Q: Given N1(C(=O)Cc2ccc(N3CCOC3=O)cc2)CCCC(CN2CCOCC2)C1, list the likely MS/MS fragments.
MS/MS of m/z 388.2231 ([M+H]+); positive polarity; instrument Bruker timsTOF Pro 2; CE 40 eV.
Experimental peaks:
Moderate: m/z 132.081 [C9H10N+] / 185.165 [C10H21N2O+] / 217.097 [C12H13N2O2+] / 301.155 [C17H21N2O3+]
Major: m/z 98.097 [C6H12N+] / 100.076 [C5H10NO+] / 176.071 [C10H10NO2+] / 388.224 [C21H30N3O4+]
